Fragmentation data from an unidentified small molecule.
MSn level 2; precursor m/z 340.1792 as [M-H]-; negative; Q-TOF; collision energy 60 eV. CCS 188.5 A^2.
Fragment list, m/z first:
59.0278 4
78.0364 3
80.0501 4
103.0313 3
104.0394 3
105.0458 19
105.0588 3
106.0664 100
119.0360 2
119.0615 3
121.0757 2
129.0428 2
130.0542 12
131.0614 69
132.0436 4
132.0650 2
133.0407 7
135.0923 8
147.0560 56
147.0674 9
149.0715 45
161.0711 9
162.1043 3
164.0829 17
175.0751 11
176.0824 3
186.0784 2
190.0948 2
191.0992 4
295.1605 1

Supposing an [M-H]- ion, M works out to 340.1792 + 1.0073 = 341.1865 Da.
Taking C18H23N5O2 from the 30 candidates at 10 ppm (+3.8 ppm error, RDBE 10).
Fragment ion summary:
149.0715 C8H9N2O-, loss of C10H13N3O
147.0560 C8H7N2O-, loss of C10H15N3O
131.0614 C8H7N2-, loss of C10H15N3O2
106.0664 C7H8N-, loss of C11H14N4O2
105.0458 C6H5N2-, loss of C12H17N3O2
Taken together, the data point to c1nn(C)c(C)c1C1CN(C(=O)c2[nH]ccc2C2CC2)CC1C(N)=O (C18H23N5O2).
